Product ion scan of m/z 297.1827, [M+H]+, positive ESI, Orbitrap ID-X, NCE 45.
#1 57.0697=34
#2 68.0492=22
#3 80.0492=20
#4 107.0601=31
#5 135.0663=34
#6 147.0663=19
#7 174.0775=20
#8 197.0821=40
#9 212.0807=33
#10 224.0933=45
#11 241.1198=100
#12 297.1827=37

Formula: C16H20N6
Fragments: 241.1198 C12H13N6+, 224.0933 C12H10N5+, 212.0807 C10H8N6+, 135.0663 C6H7N4+, 57.0697 C4H9+
Smiles: n1cc(Nc2ncnc3[nH]ccc23)c(C2CC2)n1CC(C)C
